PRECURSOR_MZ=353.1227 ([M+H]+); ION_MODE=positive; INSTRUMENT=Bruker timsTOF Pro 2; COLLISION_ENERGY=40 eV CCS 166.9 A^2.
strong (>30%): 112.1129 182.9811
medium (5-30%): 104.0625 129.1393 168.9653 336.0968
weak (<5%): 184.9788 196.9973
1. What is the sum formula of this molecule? C17H25BrN2O
2. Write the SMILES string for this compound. CC(CC(=O)N1CCCC(C(C)N)C1)c1ccccc1Br
